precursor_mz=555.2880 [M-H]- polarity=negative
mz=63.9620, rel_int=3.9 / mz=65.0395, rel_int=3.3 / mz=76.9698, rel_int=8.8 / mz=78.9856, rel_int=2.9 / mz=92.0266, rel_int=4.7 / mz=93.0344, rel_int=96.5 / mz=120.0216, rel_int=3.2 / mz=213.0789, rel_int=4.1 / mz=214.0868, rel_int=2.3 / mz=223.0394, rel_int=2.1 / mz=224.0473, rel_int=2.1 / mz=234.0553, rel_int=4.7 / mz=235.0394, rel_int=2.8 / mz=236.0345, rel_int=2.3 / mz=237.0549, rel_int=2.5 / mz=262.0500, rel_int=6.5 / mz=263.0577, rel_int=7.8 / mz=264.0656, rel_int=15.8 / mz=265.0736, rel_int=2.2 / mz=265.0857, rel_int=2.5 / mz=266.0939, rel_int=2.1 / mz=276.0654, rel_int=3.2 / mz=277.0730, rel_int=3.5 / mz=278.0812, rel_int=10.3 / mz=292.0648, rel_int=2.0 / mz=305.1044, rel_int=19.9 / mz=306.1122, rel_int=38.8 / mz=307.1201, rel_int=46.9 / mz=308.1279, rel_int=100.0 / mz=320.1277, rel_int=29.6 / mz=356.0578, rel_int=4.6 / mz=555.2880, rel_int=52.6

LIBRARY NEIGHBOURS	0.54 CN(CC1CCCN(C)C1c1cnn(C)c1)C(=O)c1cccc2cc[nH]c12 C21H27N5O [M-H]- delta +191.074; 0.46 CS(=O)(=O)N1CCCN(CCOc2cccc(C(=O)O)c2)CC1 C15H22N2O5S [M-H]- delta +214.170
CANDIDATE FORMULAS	C33H45ClO5 (-0.5 ppm), C23H42F6N2O6 (+1.0 ppm), C22H47Cl2N8O2P (+2.9 ppm), C31H44N2O5S (-3.3 ppm); 142 CHNOPSFCl formulas within 5 ppm
FORMULA	C31H44N2O5S
PRECURSOR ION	C31H43N2O5S-
FRAGMENTS	320.1277 C20H18NO3-; 308.1279 C19H18NO3-; 307.1201 C19H17NO3-; 306.1122 C19H16NO3-; 93.0344 C6H5O-
CLASS	Organooxygen compounds / Carbonyl compounds
SMILES	CCCCc1oc2ccc(NS(C)(=O)=O)cc2c1C(=O)c1ccc(OCCCN(CCCC)CCCC)cc1
NAME	Dronedarone
INSTRUMENT	Orbitrap ID-X, MSn scans merged into one pseudo-MS2
COLLISION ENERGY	merged NCE 20/40/60
